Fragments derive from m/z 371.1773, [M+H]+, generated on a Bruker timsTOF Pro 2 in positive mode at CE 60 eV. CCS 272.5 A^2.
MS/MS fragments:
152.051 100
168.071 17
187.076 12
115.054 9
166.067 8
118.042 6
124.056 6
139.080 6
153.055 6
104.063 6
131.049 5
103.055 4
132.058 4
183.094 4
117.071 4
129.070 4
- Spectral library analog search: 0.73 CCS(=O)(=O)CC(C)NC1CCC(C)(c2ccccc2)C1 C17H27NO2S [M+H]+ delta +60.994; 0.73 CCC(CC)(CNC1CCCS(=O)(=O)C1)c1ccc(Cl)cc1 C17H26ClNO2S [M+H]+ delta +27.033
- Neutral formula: C21H23FN2O3
- What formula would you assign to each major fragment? 168.071 C8H9FN2O+, 166.067 C9H9FNO+, 152.051 C8H7FNO+, 139.080 C8H10FN+, 131.049 C9H7O+, 124.056 C7H7FN+, 115.054 C9H7+, 103.055 C8H7+
- Equivalents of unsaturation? 11
- What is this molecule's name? N-[cyclopropyl(2,3-dihydro-1,4-benzodioxin-6-yl)methyl]-4-(dimethylamino)-2-fluorobenzamide
- Tentative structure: c1(C(NC(=O)c2ccc(N(C)C)cc2F)C2CC2)ccc2c(c1)OCCO2
